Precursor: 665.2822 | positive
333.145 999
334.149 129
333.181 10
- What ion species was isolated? [2M+H]+
- Neutral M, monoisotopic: 332.1372
- Composition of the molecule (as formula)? C17H20N2O5
- Equivalents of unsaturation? 9
- Instrument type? Bruker timsTOF Pro 2
- CE: 20 eV
- Collision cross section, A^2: 247.4
